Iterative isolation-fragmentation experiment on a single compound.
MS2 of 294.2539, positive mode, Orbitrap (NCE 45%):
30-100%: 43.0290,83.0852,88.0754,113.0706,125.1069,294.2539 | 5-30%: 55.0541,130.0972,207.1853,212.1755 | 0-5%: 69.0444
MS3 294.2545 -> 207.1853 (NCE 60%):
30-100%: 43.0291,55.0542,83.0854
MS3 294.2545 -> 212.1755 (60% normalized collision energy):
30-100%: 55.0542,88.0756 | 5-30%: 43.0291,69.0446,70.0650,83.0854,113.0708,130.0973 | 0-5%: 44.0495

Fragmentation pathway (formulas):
C17H32N3O+ -(C4H9NO)-> C13H23N2+
C17H32N3O+ -(C6H10)-> C11H22N3O+
Which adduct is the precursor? [M+H]+. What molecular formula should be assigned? C17H31N3O. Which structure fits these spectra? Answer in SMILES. C1CCC(N=C(NC2CCCCC2)N2CCOCC2)CC1.
